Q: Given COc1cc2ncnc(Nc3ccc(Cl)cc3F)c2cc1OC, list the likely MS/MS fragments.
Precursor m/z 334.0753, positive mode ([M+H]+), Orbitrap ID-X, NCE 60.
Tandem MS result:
<pre>
226.0774;0.02
235.0738;0.02
236.0817;0.02
241.0397;0.05
242.0476;0.05
260.0380;0.02 = C13H8ClFN3+
270.0424;0.05 = C14H9ClN3O+
273.0462;0.08
288.0331;0.02 = C14H8ClFN3O+
289.0412;0.07
290.0491;0.31 = C14H10ClFN3O+
298.0379;0.05 = C15H9ClN3O2+
318.0438;1.00 = C15H10ClFN3O2+
319.0516;0.04 = C15H11ClFN3O2+
334.0754;0.03 = C16H14ClFN3O2+
</pre>
